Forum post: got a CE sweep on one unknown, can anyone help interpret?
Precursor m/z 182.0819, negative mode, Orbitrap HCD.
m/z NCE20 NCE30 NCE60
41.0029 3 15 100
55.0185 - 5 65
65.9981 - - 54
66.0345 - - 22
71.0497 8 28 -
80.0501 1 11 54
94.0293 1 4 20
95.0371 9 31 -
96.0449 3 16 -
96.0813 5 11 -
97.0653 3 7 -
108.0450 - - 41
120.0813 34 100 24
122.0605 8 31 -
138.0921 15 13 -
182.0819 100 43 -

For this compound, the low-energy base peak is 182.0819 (C9H12NO3-) and the high-energy base peak is 41.0029 (C2HO-).
1. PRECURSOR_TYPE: [M-H]-
2. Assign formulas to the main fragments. 138.0921 C8H12NO-; 122.0605 C7H8NO-; 120.0813 C8H10N-; 108.0450 C6H6NO-; 96.0813 C6H10N-; 96.0449 C5H6NO-; 95.0371 C5H5NO-; 94.0293 C5H4NO-
3. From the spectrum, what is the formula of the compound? C9H13NO3
4. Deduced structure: Cc1noc(C)c1C(C)CC(=O)O
5. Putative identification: 3-(dimethyl-1,2-oxazol-4-yl)butanoic acid
